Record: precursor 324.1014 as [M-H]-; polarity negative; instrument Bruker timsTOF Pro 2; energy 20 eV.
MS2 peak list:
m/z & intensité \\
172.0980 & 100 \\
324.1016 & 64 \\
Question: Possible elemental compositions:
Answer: C16H20ClNO4 (+1.8 ppm), C17H18F3NS (-7.8 ppm), C14H19ClF3NO2 (+9.3 ppm); 55 CHNOPSFCl formulas within 10 ppm
Question: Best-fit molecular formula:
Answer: C16H20ClNO4
Question: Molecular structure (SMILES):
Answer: O=C(Cc1ccccc1Cl)NCC(C(=O)O)C1CCOCC1
